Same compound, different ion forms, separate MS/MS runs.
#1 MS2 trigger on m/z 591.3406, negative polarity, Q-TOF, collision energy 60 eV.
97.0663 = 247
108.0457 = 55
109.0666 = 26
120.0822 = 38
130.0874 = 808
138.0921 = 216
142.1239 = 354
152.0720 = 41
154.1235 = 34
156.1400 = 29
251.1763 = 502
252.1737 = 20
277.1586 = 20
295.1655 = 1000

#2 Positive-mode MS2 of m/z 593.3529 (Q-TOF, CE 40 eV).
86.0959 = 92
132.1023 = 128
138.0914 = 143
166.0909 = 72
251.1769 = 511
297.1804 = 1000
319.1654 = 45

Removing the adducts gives 296.1739 from 591.3406 as [2M-H]-, 296.1728 from 593.3529 as [2M+H]+.
formula: C15H24N2O4
fragments: from the [2M+H]+ precursor, 297.1804 C15H25N2O4+, 251.1769 C14H23N2O2+, 138.0914 C8H12NO+, 132.1023 C6H14NO2+, 86.0959 C5H12N+
smiles: CCC(C)C(NC(=O)C(C)Cc1c(C)noc1C)C(=O)O
